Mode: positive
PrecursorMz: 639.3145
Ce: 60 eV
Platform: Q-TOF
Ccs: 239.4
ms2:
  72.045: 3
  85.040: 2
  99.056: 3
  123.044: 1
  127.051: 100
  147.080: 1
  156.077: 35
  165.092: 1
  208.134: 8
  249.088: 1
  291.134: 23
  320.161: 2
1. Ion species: [2M+H]+
2. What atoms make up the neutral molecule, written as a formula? C16H21N3O4
3. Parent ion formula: C32H43N6O8+
4. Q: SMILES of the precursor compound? CC1(C)Cc2cccc(OCCNC(=O)C3CNC(=O)N3)c2O1
5. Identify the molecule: N-{2-[(2,2-dimethyl-2,3-dihydro-1-benzofuran-7-yl)oxy]ethyl}-2-oxoimidazolidine-4-carboxamide
